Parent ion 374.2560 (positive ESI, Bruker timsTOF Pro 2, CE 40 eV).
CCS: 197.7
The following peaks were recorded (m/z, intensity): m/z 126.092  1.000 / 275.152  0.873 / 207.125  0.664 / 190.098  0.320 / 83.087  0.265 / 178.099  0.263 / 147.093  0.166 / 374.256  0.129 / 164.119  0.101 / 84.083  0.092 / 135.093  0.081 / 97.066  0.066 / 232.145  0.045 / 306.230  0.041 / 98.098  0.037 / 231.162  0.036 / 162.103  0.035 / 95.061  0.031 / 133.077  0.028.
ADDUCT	[M+H]+
FORMULA	C20H31N5O2
DIAGNOSTIC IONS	84.083 = tetrahydropyridinium (piperidine type)
SMILES	CC1CCN(C(=O)N2CC(CNC(=O)C3CC3)C(c3cncn3C)C2)CC1
